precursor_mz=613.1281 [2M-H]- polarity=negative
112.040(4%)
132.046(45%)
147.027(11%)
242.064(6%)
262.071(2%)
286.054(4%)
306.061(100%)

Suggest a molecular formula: C15H14FNO3S
Fragment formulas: 306.061 C15H13FNO3S-; 242.064 C14H12NOS-; 147.027 C9H7S-; 132.046 C5H7FNO2-; 112.040 C5H6NO2-
Rings/DBs: 9
Deduced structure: O=C(Cc1csc2ccccc12)N1CCC(F)(C(=O)O)C1
MS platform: Bruker timsTOF Pro 2
Energy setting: 20/40/60 eV combined
Collision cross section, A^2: 229.1
